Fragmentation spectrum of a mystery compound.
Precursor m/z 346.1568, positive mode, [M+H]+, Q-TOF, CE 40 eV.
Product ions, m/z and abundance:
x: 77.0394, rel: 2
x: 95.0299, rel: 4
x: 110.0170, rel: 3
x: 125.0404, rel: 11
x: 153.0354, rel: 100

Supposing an [M+H]+ ion, M works out to 346.1568 - 1.0073 = 345.1495 Da.
My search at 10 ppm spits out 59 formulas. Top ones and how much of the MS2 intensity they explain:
C15H21F2N3O4 -1.4 ppm, 100%
C18H20FN3O3 +1.9 ppm, 100%
C16H22F3N3S +2.5 ppm, 100%
Explained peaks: C18H20FN3O3 ties C15H21F2N3O4. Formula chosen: C18H20FN3O3 (+1.9 ppm, RDBE 10).
Candidate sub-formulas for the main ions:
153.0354 C8H6FO2+, loss of C10H15N3O
125.0404 C7H6FO+, loss of C11H15N3O2
95.0299 C6H4F+, loss of C12H17N3O3
With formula C18H20FN3O3, the structure that explains the spectrum is COc1cccc(C(=O)N2CC3CCCC3(c3nnc(C)o3)C2)c1F.
